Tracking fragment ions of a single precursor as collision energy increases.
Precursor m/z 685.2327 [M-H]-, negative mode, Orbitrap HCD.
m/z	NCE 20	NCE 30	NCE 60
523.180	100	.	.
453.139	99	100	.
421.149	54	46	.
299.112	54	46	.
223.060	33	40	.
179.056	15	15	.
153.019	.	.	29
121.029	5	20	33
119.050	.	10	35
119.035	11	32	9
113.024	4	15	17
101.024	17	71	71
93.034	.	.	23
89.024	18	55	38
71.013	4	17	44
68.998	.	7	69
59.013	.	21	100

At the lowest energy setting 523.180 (C25H31O12-) is the base peak; at the highest, 59.013 (C2H3O2-) is.
fragments: 523.180 C25H31O12-, 453.139 C21H25O11-, 421.149 C21H25O9-, 299.112 C14H19O7-, 223.060 C11H11O5-, 179.056 C6H11O6-, 153.019 C7H5O4-, 121.029 C7H5O2-
formula: C31H42O17
np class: Terpenoids > Monoterpenoids > Secoiridoid monoterpenoids
smiles: CC=C1C(OC2OC(CO)C(O)C(O)C2O)OC=C(C(=O)OC)C1CC(=O)OCC1OC(OCCc2ccc(O)cc2)C(O)C(O)C1O
name: Nuezhenide
